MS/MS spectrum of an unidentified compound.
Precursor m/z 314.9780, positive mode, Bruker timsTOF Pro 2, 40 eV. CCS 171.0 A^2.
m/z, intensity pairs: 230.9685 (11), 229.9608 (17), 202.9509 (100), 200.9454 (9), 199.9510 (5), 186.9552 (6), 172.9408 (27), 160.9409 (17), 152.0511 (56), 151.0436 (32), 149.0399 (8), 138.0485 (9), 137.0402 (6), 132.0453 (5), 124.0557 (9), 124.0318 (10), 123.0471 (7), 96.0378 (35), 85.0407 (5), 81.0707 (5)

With [M+H-CH3OH]+ as the ion type, we get M = 314.9780 + 31.0189 = 345.9969.
Allowing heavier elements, C12H12BrFN2O4 fits at +1.4 ppm (RDBE 7).
The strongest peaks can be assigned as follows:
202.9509 C7H5BrFO+, loss of C4H4N2O2
172.9408 C6H3BrF+, loss of C5H6N2O3
160.9409 C5H3BrF+, loss of C6H6N2O3
124.0318 C7H5FO+, loss of C4H4BrN2O2
96.0378 C6H5F+, loss of C5H4BrN2O3
Each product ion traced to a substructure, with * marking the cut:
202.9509 *COc1cc(F)cc(Br)c1
172.9408 *c1cc(F)cc(Br)c1
124.0318 *COc1cc(*)cc(F)c1
96.0378 *c1cc(*)cc(F)c1
Result: 3-[2-(3-bromo-5-fluorophenoxy)ethyl]-5-(methoxymethyl)-2,3-dihydro-1,3,4-oxadiazol-2-one | C12H12BrFN2O4 | COCc1nn(CCOc2cc(F)cc(Br)c2)c(=O)o1
